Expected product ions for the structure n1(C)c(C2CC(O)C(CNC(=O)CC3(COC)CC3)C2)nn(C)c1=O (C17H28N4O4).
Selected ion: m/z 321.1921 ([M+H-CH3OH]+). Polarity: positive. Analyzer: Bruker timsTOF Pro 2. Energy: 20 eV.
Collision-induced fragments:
122.0607	100 (C7H8NO+)
165.1022	22 (C9H13N2O+)
303.1520	6
CCS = 173.3
